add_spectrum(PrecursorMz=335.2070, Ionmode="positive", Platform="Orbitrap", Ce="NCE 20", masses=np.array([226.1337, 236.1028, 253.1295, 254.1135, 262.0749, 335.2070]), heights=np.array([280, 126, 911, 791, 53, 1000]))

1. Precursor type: [M+H]+
2. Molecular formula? C17H26N4O3
3. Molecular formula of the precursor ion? C17H27N4O3+
4. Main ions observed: 253.1295 C11H17N4O3+; 236.1028 C11H14N3O3+
5. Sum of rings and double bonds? 7
6. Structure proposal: c1(C(=O)N2CCOCC2)cc(C)n(CC(=O)NC2CCCCC2)n1
